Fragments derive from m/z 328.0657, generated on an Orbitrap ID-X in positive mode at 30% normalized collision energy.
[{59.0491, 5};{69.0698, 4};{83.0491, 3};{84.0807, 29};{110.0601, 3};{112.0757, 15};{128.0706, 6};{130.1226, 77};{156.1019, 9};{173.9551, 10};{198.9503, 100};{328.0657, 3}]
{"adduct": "[M+H]+", "formula": "C13H18BrN3O2", "precursor_ion": "C13H19BrN3O2+", "rdbe": "6", "smiles": "O(CC)CC1CCN(C(=O)Nc2ccncc2Br)C1", "name": "N-(3-bromopyridin-4-yl)-3-(ethoxymethyl)pyrrolidine-1-carboxamide"}
